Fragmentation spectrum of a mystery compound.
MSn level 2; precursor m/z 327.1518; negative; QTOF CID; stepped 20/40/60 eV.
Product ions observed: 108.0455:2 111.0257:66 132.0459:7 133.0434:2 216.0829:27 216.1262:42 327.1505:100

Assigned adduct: [M-H]-. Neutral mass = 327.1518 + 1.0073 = 328.1591 Da.
Of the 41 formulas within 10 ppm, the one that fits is C19H21FN2O2 (+1.1 ppm, RDBE 10).
Observed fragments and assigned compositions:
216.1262 C13H16N2O-, loss of C6H4FO
216.0829 C13H11FNO-, loss of C6H9NO
132.0459 C8H6NO-, loss of C11H14FNO
111.0257 C6H4FO-, loss of C13H16N2O
Structural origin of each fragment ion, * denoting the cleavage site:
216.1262 *Cc1cccc(NC(=O)C2CCNCC2)c1
216.0829 *Nc1cccc(COc2cccc(F)c2)c1
132.0459 *Cc1cccc(NC(*)=O)c1
111.0257 *Oc1cccc(F)c1
Output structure C(=O)(Nc1cccc(COc2cccc(F)c2)c1)C1CCNCC1, formula C19H21FN2O2.
